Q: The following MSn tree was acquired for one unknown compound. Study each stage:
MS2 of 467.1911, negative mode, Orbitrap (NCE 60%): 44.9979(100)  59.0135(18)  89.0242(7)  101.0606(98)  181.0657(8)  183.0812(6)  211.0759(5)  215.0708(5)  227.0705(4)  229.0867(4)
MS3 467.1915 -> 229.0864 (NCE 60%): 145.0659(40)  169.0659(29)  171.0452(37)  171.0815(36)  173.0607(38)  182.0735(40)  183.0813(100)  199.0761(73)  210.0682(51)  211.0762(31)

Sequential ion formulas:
C23H31O10- -(C9H18O7)-> C14H13O3-
Which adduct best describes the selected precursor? [M+HCOO]-. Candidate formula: C22H30O8. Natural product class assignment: Terpenoids; Sesquiterpenoids; Germacrane sesquiterpenoids. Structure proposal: C=C1C(=O)OC2C=C(CO)CCC=C(CO)C(OC(C)=O)C(OC(=O)C(C)CC)C12. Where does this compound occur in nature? Acanthospermum hispidum.
